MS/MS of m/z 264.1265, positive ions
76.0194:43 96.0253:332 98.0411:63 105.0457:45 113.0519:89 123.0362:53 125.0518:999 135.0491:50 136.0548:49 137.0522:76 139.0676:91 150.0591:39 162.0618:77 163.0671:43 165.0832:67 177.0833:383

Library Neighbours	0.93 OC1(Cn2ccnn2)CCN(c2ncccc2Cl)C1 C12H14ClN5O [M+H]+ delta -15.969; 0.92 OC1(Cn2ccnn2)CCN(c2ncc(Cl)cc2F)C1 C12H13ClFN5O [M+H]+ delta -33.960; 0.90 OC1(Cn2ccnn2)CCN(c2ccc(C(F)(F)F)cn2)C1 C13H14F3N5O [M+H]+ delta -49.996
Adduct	[M+H]+
Formula	C12H14FN5O
Rdbe	8
Groups	alcohol; pyridine; pyrrolidine; aryl fluoride
Name	1-(3-fluoropyridin-2-yl)-3-[(1H-1,2,3-triazol-1-yl)methyl]pyrrolidin-3-ol
Smiles	OC1(Cn2ccnn2)CCN(c2ncccc2F)C1
Instrument	Bruker timsTOF Pro 2
Collision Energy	40 eV
Ccs	150.7
